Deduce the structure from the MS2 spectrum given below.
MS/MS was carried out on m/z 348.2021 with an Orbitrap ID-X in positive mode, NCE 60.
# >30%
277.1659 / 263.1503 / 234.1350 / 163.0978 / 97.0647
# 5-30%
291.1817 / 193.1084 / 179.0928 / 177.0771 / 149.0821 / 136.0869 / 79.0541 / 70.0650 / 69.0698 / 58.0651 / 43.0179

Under [M+H]+, neutral M equals 348.2021 - 1.0073 = 347.1948 Da.
Mass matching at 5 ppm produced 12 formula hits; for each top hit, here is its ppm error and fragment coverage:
C11H26N9O2P +0.3 ppm, 89%
C17H33NO2S2 -1.3 ppm, 85%
C17H25N5O3 -2.6 ppm, 100%
C15H24F3N5O +4.4 ppm, 89%
Top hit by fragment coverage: C17H25N5O3 [-2.6 ppm, RDBE 8]
So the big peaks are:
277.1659 C14H21N4O2+, loss of C3H5NO
263.1503 C13H19N4O2+, loss of C4H7NO
234.1350 C11H16N5O+, loss of C6H10O2
163.0978 C8H11N4+, loss of C9H15NO3
149.0821 C7H9N4+, loss of C10H17NO3
97.0647 C6H9O+, loss of C11H17N5O2
79.0541 C6H7+, loss of C11H19N5O3
70.0650 C4H8N+, loss of C13H18N4O3
58.0651 C3H8N+, loss of C14H18N4O3
Likely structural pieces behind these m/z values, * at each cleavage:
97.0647 *CC1(*)CCCOC1
58.0651 *CCN(*)C
Hence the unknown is N1(c2cc(N3CCN(C)C(=O)C3)ncn2)CCOC2(CCCOC2)C1, corresponding to C17H25N5O3.
